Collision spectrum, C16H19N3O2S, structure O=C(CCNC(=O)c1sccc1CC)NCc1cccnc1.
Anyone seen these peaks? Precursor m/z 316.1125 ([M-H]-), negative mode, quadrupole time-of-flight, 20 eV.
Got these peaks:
[316.1134,1.00] (C16H18N3O2S-),[204.0786,0.61] (C10H10N3O2-),[161.0724,0.37] (C9H9N2O-),[154.0332,0.16] (C7H8NOS-),[111.0276,0.06] (C6H7S-),[149.0728,0.04] (C8H9N2O-)
CCS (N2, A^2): 174.6
